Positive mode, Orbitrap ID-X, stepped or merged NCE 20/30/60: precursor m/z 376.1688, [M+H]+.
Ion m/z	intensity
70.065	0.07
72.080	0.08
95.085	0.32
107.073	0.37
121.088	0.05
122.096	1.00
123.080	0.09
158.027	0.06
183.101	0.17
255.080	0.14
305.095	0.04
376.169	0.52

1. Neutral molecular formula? C19H25N3O3S
2. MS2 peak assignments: 305.095 C15H17N2O3S+, 255.080 C11H15N2O3S+, 158.027 C6H8NO2S+, 122.096 C8H12N+, 121.088 C8H11N+, 107.073 C7H9N+, 72.080 C4H10N+, 70.065 C4H8N+
3. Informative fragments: 70.065 = pyrrolinium (proline/pyrrolidine immonium)
4. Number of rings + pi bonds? 9
5. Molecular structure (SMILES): c1(C)cccc(NC(=O)c2[nH]c(C)c(S(=O)(=O)N3CCCC3)c2C)c1C
6. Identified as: N-(2,3-DIMETHYLPHENYL)-3,5-DIMETHYL-4-(PYRROLIDINE-1-SULFONYL)-1H-PYRROLE-2-CARBOXAMIDE
